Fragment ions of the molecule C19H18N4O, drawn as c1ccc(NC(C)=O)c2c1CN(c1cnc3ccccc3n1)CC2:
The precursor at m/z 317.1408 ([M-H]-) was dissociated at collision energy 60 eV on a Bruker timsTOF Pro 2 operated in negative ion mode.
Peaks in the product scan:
(117.0458, 44)
(130.0540, 4)
(130.0658, 7)
(131.0604, 2)
(143.0617, 4)
(144.0568, 100)
(145.0775, 6)
(231.0822, 4)
(232.0886, 3)
(259.0978, 4)
CCS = 183.9
